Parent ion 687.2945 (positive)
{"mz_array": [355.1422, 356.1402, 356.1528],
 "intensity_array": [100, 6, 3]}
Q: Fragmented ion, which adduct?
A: [2M+Na]+
Q: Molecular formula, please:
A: C21H20N2O2
Q: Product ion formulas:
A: 355.1422 C21H20N2NaO2+
Q: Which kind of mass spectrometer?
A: Bruker timsTOF Pro 2
Q: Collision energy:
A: 20 eV
Q: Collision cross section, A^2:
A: 283.1
